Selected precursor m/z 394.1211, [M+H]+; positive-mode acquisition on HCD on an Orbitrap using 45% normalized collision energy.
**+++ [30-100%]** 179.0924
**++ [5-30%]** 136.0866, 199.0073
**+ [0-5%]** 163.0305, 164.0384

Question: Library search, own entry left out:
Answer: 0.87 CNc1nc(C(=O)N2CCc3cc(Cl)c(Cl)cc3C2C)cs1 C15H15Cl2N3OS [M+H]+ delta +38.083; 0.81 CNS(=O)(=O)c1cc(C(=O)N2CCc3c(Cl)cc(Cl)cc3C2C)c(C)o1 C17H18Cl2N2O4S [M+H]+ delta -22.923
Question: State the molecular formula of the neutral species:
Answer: C18H21Cl2N5O
Question: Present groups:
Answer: urea, benzene ring, pyrrolidine, aryl chloride
Question: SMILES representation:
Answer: Cc1nc2n(n1)CC(NC(=O)N1CCCC1c1ccc(Cl)c(Cl)c1)CC2
